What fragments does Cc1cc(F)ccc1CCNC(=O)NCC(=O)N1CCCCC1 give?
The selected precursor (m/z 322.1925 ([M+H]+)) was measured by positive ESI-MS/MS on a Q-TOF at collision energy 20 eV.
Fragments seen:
pico 86.0961 intens. 0.12
pico 137.0758 intens. 0.02
pico 143.1182 intens. 1.00
pico 154.1033 intens. 0.02
pico 169.0976 intens. 0.14
pico 237.1036 intens. 0.02
CCS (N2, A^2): 169.6
